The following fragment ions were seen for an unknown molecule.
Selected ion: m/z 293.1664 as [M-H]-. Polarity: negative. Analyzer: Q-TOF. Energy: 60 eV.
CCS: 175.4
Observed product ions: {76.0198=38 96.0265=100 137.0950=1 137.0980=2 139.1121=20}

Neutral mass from [M-H]-: 293.1664 + 1.0073 = 294.1737 Da.
Candidates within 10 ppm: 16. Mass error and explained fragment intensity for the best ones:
C16H23FN2O2 -2.3 ppm, 99%
C9H20F2N8O +2.9 ppm, 76%
C11H26N4O3S +3.8 ppm, 76%
C12H19FN8 +6.8 ppm, 98%
The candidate C16H23FN2O2 wins on explained fragment intensity; error -2.3 ppm, RDBE 6.
Major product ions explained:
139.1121 C9H15O-, loss of C7H7FN2O
96.0265 C5H3FN-, loss of C11H19NO2
76.0198 C5H2N-, loss of C11H20FNO2
Substructure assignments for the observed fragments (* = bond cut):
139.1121 *C(CO)CC1CCCCC1
96.0265 *c1cncc(F)c1
76.0198 *c1cncc(*)c1
Result: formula C16H23FN2O2, SMILES O=C(NCC(CO)CC1CCCCC1)c1cncc(F)c1
